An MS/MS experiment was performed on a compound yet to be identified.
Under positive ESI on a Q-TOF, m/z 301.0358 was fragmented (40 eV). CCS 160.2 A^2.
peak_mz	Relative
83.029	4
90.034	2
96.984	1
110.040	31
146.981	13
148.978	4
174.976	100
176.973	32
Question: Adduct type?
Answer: [M+H]+
Question: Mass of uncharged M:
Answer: 300.0277
Question: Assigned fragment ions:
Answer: 174.976 C7H2ClF2O+; 110.040 C6H5FN+
Question: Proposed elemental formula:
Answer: C13H8ClF3N2O
Question: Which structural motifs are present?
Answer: amide; benzene ring; pyridine; aryl fluoride; aryl chloride
Question: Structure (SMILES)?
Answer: O=C(NCc1ncccc1F)c1ccc(F)c(Cl)c1F
Question: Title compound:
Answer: 3-chloro-2,4-difluoro-N-[(3-fluoropyridin-2-yl)methyl]benzamide
